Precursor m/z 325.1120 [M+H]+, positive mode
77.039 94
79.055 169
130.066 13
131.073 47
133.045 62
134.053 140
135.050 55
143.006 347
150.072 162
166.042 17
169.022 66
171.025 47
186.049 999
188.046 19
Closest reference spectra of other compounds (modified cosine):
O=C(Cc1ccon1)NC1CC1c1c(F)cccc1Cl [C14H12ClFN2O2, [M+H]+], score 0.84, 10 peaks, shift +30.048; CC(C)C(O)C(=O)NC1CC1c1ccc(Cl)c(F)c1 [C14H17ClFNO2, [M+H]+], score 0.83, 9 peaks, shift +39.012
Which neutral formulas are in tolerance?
C8H20Cl2F2N6O (+1.1 ppm), C9H17F5N4OS (+1.2 ppm), C16H18ClFN2O2 (+2.0 ppm); 62 CHNOPSFCl formulas within 10 ppm
Write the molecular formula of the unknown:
C16H18ClFN2O2
Which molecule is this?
3-[(1R,2S)-2-(2-chloro-6-fluorophenyl)cyclopropyl]-1-[(1S,4R)-4-(hydroxymethyl)cyclopent-2-en-1-yl]urea
Top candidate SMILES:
c1(C2CC2NC(=O)NC2C=CC(CO)C2)c(F)cccc1Cl
Which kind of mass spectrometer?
Bruker timsTOF Pro 2
CE:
40 eV
CCS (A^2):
173.7
